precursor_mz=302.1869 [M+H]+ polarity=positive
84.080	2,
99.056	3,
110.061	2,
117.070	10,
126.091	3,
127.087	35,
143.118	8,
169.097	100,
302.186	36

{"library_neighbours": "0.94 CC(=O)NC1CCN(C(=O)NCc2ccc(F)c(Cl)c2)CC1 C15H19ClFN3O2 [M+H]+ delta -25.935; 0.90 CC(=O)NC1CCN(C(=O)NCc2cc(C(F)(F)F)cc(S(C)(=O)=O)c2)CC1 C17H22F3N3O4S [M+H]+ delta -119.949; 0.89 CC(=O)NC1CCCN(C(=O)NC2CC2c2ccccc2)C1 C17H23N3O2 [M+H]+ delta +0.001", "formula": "C17H23N3O2", "diagnostic_ions": "84.080 = tetrahydropyridinium (piperidine type)", "smiles": "CC(=O)NC1CCN(C(=O)NC2CC2c2ccccc2)CC1", "name": "4-acetamido-N-(2-phenylcyclopropyl)piperidine-1-carboxamide", "instrument": "Bruker timsTOF Pro 2", "collision_energy": "20 eV", "ccs": "171.9"}
